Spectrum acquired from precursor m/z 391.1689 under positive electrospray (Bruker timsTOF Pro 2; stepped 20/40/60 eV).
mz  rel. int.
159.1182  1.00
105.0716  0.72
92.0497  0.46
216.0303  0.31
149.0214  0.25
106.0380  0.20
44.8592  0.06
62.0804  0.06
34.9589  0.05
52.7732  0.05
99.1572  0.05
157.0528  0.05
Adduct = [M+H]+
Neutral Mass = 390.1613
Candidate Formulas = C11H28FN6O4PS (+0.5 ppm), C20H26N2O4S (+0.8 ppm), C15H29F3N2O2S2 (-1.6 ppm), C10H25ClF2N10S (-6.3 ppm), C13H26ClF3N6S (+9.2 ppm); 118 CHNOPSFCl formulas within 10 ppm
Formula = C20H26N2O4S
Fragments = 159.1182 C12H15+; 92.0497 C6H6N+
Smiles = Cc1cccc(C2(NC(=O)c3cc(S(=O)(=O)N(C)C)oc3C)CCCC2)c1
